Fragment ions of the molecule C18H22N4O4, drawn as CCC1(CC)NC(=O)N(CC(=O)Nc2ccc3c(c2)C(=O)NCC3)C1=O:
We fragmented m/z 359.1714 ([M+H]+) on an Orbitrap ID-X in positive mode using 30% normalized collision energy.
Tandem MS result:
98.0965, 5
105.0335, 3
141.1023, 61
163.0867, 100
169.0973, 35
174.0916, 4
187.1079, 36
197.0922, 3
